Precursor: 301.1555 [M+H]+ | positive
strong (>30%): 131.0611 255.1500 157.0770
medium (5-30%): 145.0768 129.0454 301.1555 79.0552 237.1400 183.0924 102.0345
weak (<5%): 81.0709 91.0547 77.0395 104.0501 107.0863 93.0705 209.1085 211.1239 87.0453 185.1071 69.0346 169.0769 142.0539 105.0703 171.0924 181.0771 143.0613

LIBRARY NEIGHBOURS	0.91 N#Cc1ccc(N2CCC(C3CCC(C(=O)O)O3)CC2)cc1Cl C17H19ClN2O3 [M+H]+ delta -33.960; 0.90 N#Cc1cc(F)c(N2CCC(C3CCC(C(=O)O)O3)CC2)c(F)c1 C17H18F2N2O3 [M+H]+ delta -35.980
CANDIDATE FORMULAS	C11H26Cl2N4O (-0.5 ppm), C8H22FN6O3P (+2.4 ppm), C17H20N2O3 (+2.8 ppm), C13H24F3O2P (+5.4 ppm), C10H25FN4OS2 (+9.5 ppm); 31 CHNOPSFCl formulas within 10 ppm
FORMULA	C17H20N2O3
NEUTRAL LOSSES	CH2O2 (formic acid (or H2O + CO)) to 255.1500
SMILES	N#Cc1ccc(N2CCC(C3CCC(C(=O)O)O3)CC2)cc1
INSTRUMENT	Bruker timsTOF Pro 2
COLLISION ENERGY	40 eV
CCS	170.2
